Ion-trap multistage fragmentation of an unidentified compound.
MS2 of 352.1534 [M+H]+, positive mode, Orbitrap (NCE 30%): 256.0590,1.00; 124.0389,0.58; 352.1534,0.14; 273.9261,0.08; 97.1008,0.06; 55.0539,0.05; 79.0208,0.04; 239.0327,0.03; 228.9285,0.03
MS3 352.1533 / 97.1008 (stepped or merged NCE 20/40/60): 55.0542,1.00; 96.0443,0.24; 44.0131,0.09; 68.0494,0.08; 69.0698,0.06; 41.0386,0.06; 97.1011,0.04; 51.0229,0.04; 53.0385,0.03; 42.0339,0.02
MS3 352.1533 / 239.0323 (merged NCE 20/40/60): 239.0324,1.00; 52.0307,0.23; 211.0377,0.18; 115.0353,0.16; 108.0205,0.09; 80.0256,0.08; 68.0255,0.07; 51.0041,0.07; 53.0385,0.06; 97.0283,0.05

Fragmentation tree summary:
C16H22F4NO3+, minus C9H9F4NO3 gives C7H13+
C16H22F4NO3+, minus C7H15N gives C9H7F4O3+
Anyone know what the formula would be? C16H21F4NO3
Assigned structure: O=C(NC1CCCCCC1)c1ccc(COCC(F)(F)C(F)F)o1
